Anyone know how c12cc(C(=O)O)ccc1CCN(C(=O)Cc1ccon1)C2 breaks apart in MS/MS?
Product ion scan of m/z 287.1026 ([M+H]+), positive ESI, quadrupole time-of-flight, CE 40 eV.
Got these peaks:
# +++ (above 30% of base peak)
178.087 82.029 117.070 131.050
# ++ (5-30%)
160.076 115.055 142.066 149.060 143.050 134.097 110.024 105.071
